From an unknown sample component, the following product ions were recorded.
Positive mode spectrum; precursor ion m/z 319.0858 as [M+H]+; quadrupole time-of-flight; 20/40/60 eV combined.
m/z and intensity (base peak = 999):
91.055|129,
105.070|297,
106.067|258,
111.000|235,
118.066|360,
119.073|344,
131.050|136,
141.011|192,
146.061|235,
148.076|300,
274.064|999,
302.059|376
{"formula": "C16H15ClN2O3", "groups": "amide; benzene ring; aryl chloride", "smiles": "c1cc(OCC(=O)Nc2ccc(CC(N)=O)cc2)ccc1Cl", "name": "N-[4-(carbamoylmethyl)phenyl]-2-(4-chlorophenoxy)acetamide"}
